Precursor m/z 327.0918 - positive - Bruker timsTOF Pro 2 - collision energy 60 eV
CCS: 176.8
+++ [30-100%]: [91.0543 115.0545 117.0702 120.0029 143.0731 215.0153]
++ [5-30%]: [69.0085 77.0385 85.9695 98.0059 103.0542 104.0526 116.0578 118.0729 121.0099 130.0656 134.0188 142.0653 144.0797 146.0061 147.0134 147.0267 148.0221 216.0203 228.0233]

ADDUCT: [M+H]+
NEUTRAL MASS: 326.0837
PRECURSOR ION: C16H15N4O2S+
FORMULA: C16H14N4O2S
GROUPS: amide; benzene ring
SMILES: Cc1cc(C(=O)Nc2nnc(C3(c4ccccc4)CC3)s2)no1
